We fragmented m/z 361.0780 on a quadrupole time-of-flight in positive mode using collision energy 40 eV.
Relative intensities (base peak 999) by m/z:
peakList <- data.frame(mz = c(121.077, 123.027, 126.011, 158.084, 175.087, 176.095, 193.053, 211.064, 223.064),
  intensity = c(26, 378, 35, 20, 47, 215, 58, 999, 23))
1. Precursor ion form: [M+H]+
2. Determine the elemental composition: C18H17ClN2O2S
3. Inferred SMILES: S(CC(=O)Nc1cc(N2CCCC2=O)ccc1Cl)c1ccccc1
